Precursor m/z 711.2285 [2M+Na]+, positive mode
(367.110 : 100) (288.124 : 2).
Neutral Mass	344.1195
Formula	C18H20N2O3S
Instrument	Bruker timsTOF Pro 2
Collision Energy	stepped 20/40/60 eV
Ccs	259.3
